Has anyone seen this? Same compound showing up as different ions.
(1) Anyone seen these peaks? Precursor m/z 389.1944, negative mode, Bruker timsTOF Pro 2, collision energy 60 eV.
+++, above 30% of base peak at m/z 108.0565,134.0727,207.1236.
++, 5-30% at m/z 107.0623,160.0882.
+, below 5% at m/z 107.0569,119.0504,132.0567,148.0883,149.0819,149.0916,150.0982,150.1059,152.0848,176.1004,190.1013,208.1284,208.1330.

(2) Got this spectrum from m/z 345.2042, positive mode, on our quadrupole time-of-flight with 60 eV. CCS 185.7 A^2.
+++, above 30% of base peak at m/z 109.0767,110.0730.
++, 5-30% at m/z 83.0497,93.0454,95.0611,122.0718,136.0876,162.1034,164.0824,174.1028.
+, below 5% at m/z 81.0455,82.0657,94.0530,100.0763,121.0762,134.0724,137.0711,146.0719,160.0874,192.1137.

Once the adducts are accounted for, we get 344.1962 from 389.1944 as [M+HCOO]-, 344.1969 from 345.2042 as [M+H]+.
- Chemical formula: C17H24N6O2
- Which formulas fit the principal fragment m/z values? from the [M+HCOO]- precursor, 207.1236 C10H15N4O-; 160.0882 C9H10N3-; 134.0727 C7H8N3-; 108.0565 C5H6N3-; 107.0623 C6H7N2-
- What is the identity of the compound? 2-(1,3-dimethyl-1H-pyrazol-4-yl)-N-[(3S,4S)-3-[(2-methylpyrimidin-4-yl)amino]oxan-4-yl]acetamide
- Elucidated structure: O1CCC(NC(=O)Cc2cn(C)nc2C)C(Nc2ccnc(C)n2)C1
